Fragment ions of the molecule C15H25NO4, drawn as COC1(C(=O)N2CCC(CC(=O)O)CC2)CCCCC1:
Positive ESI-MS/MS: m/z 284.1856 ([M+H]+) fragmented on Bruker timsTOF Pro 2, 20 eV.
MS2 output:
INTENSE [over 30%]:
252.1600
MODERATE [5 to 30%]:
109.0652 113.0965 144.1025 170.0818
FAINT [up to 5%]:
81.0697 126.0916 142.0864 152.0708 224.1649 284.1860
CCS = 166.4
